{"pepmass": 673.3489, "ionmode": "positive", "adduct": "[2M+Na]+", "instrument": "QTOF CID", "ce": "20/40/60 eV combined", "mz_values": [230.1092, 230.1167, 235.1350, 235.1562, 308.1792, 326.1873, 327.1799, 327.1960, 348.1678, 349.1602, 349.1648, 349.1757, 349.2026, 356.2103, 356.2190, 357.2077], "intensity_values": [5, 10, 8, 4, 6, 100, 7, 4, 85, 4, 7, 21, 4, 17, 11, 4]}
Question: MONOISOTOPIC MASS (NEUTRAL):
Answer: 325.1790
Question: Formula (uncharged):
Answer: C19H23N3O2
Question: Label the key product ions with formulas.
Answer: 348.1678 C19H23N3NaO2+, 230.1167 C14H16NO2+
Question: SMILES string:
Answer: Cc1cc(C)n(Cc2ccc(C(=O)N3CC(O)C4(CC4)C3)cc2)n1
